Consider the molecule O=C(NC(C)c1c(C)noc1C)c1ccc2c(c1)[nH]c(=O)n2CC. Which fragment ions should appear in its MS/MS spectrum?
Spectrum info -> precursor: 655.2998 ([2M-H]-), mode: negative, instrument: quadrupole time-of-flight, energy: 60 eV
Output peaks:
327.1460, 100 C17H19N4O3-; 299.1143, 5 C15H15N4O3-; 204.0777, 83 C10H10N3O2-; 186.0675, 6 C10H8N3O-; 161.0717, 12 C9H9N2O-; 133.0396, 2 C7H5N2O-
CCS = 273.2
